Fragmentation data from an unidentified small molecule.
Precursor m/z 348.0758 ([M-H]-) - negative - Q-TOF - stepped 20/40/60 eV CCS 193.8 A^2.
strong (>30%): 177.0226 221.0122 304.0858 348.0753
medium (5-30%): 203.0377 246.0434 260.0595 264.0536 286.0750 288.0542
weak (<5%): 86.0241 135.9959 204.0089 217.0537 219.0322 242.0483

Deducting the [M-H]- adduct from the precursor gives 348.0758 + 1.0073 = 349.0831 Da.
Of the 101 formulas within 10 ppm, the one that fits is C16H16ClN3O4 (+0.4 ppm, RDBE 10).
Peak-by-peak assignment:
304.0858 C15H15ClN3O2-, loss of carbon dioxide (CO2)
288.0542 C14H11ClN3O2-, loss of acetic acid (C2H4O2)
286.0750 C15H13ClN3O-, loss of CH2O3
264.0536 C12H11ClN3O2-, loss of C4H4O2
260.0595 C13H11ClN3O-, loss of C3H4O3
246.0434 C12H9ClN3O-, loss of C4H6O3
242.0483 C13H9ClN3-, loss of C3H6O4
177.0226 C9H6ClN2-, loss of C7H9NO4
86.0241 C3H4NO2-, loss of C13H11ClN2O2
Suggested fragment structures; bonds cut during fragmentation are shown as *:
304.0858 *CC1CN(C(=O)c2cc(-c3ccc(Cl)cc3)n[nH]2)CCO1
288.0542 *C1CN(C(=O)c2cc(-c3ccc(Cl)cc3)n[nH]2)CCO1
264.0536 *OCCN(*)C(=O)c1cc(-c2ccc(Cl)cc2)n[nH]1
260.0595 *CCN(C*)C(=O)c1cc(-c2ccc(Cl)cc2)n[nH]1
On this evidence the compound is 2-{4-[3-(4-chlorophenyl)-1H-pyrazole-5-carbonyl]morpholin-2-yl}acetic acid (C16H16ClN3O4), SMILES O=C(O)CC1CN(C(=O)c2cc(-c3ccc(Cl)cc3)n[nH]2)CCO1.
